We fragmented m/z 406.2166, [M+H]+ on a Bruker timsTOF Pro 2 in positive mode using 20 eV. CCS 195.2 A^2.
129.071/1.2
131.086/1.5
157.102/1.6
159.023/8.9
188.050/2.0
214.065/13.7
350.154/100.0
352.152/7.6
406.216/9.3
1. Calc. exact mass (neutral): 405.2086
2. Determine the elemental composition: C21H31N3O3S
3. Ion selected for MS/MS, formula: C21H32N3O3S+
4. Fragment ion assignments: 350.154 C17H24N3O3S+
5. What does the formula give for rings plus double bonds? 8
6. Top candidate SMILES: Cc1nn(C(C)(C)C)c(C)c1S(=O)(=O)N1CC(OCCCc2ccccc2)C1
